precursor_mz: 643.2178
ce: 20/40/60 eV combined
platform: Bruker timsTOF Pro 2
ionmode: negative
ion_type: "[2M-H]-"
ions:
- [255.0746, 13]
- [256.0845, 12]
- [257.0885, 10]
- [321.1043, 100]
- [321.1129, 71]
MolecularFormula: C16H16F2N2O3. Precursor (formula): C32H31F4N4O6-.
